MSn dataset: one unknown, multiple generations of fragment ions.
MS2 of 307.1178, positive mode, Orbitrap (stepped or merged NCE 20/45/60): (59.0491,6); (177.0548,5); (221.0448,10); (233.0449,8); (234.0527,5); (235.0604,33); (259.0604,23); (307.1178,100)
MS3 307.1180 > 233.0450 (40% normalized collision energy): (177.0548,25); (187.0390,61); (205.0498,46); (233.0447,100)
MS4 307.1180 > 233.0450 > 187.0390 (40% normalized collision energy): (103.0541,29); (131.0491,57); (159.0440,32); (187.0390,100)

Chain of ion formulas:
C16H19O6+ -(C4H10O)-> C12H9O5+ -(CH2O2)-> C11H7O3+
1. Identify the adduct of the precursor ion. [M+H]+
2. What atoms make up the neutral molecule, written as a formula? C16H18O6
3. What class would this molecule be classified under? Benzopyrans / 1-benzopyrans
4. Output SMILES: COc1c2c(cc3oc(CO)cc(=O)c13)OC(C(C)(C)O)C2
5. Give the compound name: Cimifugin
6. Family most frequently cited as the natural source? Apiaceae
